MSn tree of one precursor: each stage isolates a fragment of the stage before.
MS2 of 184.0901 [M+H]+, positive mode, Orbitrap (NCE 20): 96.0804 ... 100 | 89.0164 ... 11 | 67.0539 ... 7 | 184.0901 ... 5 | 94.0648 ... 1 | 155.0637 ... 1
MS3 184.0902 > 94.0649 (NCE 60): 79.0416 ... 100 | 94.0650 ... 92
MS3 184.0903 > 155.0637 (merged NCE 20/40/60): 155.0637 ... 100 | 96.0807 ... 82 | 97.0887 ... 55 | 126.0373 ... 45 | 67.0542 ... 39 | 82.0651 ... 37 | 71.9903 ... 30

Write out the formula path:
C8H14N3S+ -(C2H6N2S)-> C6H8N+
C8H14N3S+ -(CH3N)-> C7H11N2S+
Formula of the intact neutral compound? C8H13N3S
Resolved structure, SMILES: C#CC(C)(C)N1CNC(=S)NC1
